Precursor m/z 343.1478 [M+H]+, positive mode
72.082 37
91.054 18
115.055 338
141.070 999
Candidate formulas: C14H25F2O5P (-0.7 ppm), C19H22N2O2S (+0.9 ppm), C14H25F3N2S2 (-1.8 ppm), C10H22N4O9 (+5.4 ppm), C13H27ClN2O4S (+7.4 ppm); 66 CHNOPSFCl formulas within 10 ppm
What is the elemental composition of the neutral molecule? C19H22N2O2S
Enter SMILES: C1CCN(C(=O)CNC(=O)CSCc2cccc3ccccc23)C1
MS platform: Bruker timsTOF Pro 2
Which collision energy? 60 eV
Collision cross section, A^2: 173.0
